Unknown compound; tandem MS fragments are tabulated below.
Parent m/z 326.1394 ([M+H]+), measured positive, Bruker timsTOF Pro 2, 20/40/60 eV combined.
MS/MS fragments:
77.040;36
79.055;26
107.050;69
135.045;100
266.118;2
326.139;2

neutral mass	325.1314
fragments	135.045 C8H7O2+; 107.050 C7H7O+; 79.055 C6H7+; 77.040 C6H5+
formula	C19H19NO4
smiles	COC(=O)C1CCN(C(=O)c2ccoc2C2CC2)c2ccccc21
